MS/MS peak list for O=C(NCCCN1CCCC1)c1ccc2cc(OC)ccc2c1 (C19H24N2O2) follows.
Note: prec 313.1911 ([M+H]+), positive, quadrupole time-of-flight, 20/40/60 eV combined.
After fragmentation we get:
high (above 30% of base peak) at m/z 157.065 [C11H9O+], 185.060 [C12H9O2+], 242.118 [C15H16NO2+], 313.192 [C19H25N2O2+].
mid (5-30%) at m/z 142.042 [C10H6O+].
low (below 5%) at m/z 114.047 [C9H6+], 127.055 [C10H7+], 128.062 [C10H8+].
Collision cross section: 180.9
